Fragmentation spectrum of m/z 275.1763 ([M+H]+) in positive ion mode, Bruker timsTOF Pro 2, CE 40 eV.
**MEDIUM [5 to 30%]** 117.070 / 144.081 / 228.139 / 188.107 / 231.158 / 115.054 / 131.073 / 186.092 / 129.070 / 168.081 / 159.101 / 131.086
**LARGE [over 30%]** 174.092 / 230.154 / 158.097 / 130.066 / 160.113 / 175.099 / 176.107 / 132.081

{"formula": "C16H22N2O2", "name": "(3S)-2-(2-cyclobutoxyethyl)-1,2,3,4-tetrahydroisoquinoline-3-carboxamide", "smiles": "NC(=O)C1Cc2ccccc2CN1CCOC1CCC1"}
